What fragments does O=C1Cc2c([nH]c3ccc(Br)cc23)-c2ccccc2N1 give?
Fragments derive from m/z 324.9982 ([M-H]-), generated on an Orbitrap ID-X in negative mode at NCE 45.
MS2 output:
[41.998,22], [78.918,100], [215.061,2], [245.071,4],
[281.992,5], [294.987,26], [297.002,7], [324.997,34]
